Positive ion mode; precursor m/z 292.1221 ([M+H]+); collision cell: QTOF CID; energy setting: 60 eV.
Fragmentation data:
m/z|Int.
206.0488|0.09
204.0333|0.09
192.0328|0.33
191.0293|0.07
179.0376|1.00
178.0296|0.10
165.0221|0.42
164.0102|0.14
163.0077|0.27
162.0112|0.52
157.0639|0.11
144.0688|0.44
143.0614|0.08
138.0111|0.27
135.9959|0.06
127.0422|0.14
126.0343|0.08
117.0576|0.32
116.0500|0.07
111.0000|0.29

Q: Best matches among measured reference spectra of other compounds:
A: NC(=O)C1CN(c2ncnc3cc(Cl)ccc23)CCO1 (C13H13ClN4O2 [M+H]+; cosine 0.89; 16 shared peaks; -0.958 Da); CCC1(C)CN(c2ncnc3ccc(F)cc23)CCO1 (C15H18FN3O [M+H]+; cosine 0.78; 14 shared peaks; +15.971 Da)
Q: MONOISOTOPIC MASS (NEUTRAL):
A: 291.1138
Q: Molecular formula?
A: C15H18ClN3O
Q: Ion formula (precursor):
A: C15H19ClN3O+
Q: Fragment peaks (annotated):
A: 192.0328 C9H7ClN3+, 165.0221 C8H6ClN2+, 163.0077 C8H4ClN2+
Q: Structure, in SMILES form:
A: CC(C)C1CN(c2ncnc3cc(Cl)ccc23)CCO1
